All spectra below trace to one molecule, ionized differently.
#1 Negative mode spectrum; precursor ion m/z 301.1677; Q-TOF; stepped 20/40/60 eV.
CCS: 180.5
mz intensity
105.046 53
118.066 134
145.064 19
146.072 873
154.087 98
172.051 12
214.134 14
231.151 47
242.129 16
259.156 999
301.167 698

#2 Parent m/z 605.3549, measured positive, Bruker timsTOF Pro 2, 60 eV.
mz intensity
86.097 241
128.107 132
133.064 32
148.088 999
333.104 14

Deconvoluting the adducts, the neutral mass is 302.1750 from 301.1677 as [M-H]-; 302.1738 from 605.3549 as [2M+H]+.
Formula: C16H22N4O2
Fragments: from the [M-H]- precursor, 259.156 C14H19N4O-, 154.087 C8H12NO2-, 146.072 C8H8N3-
Name: (2S)-2-acetamido-4-methyl-N-(4-methyl-1H-indazol-6-yl)pentanamide
Smiles: c12cc(NC(=O)C(CC(C)C)NC(C)=O)cc(C)c1cn[nH]2
